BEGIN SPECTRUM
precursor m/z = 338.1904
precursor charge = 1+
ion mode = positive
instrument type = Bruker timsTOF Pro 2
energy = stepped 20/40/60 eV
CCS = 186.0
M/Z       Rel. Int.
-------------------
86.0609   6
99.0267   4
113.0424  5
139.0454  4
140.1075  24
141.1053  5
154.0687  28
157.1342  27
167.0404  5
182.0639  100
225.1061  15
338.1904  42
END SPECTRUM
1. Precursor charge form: [M+H]+
2. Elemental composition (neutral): C17H27N3O2S
3. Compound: 1-(4-acetyl-2,2-dimethylpiperazin-1-yl)-2-[5-methyl-4-(propan-2-yl)-1,3-thiazol-2-yl]ethan-1-one
4. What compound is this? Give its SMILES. CC(=O)N1CCN(C(=O)Cc2nc(C(C)C)c(C)s2)C(C)(C)C1
